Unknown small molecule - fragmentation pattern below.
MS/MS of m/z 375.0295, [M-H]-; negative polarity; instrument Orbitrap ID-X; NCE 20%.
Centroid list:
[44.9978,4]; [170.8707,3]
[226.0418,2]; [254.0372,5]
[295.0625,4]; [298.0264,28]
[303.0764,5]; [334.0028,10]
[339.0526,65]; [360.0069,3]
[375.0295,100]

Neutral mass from [M-H]-: 375.0295 + 1.0073 = 376.0368 Da.
Note: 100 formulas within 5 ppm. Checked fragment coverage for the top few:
C12H15Cl2N6O2P -0.9 ppm, 95%
C10H18Cl2N4O5S -1.9 ppm, 95%
C18H14Cl2N2O3 -3.6 ppm, 94%
Parsimony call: C18H14Cl2N2O3 (-3.6 ppm, RDBE 12) beats C12H15Cl2N6O2P, which covers the fragments equally but needs more heteroatom kinds.
The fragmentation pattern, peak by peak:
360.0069 C17H10Cl2N2O3-, loss of a methyl radical (CH3)
339.0526 C18H12ClN2O3-, loss of hydrogen chloride (ClH)
303.0764 C18H11N2O3-, loss of Cl2H2
295.0625 C17H12ClN2O-, loss of CHClO2
44.9978 CHO2-, loss of C17H12Cl2N2O
Compound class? Benzoic acids and derivatives
Our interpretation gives FB23 (C18H14Cl2N2O3): Cc1noc(C)c1-c1cc(Cl)c(Nc2ccccc2C(=O)O)c(Cl)c1
